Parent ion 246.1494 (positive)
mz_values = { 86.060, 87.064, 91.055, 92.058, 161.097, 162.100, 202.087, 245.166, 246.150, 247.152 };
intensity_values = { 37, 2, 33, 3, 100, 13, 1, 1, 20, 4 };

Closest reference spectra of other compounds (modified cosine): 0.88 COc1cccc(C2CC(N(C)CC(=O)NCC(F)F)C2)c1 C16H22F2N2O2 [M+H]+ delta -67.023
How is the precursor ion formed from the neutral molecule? [M+H-NH3]+
Monoisotopic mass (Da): 262.1681
Molecular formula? C15H22N2O2
What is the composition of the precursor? C15H20NO2+
Main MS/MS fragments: 161.097 C11H13O+, 91.055 C7H7+, 86.060 C4H8NO+
Which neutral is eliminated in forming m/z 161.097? C4H7NO
Identify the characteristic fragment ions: 91.055 = benzyl/tropylium
Best-matching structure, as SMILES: NCCCC(=O)NC(c1ccccc1)C1CCCO1
Instrument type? Bruker timsTOF Pro 2
Collision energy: 20 eV
Collision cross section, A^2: 156.2
